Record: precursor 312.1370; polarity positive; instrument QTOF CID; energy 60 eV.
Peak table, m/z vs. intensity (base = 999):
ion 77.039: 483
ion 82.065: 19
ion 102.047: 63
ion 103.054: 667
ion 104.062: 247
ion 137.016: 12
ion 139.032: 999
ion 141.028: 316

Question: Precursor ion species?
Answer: [M+H]+
Question: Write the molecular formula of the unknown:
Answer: C16H22ClNO3
Question: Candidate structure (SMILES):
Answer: COC(=O)C(O)C1CCN(Cc2ccc(Cl)c(C)c2)CC1
Question: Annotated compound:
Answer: methyl 2-{1-[(4-chloro-3-methylphenyl)methyl]piperidin-4-yl}-2-hydroxyacetate
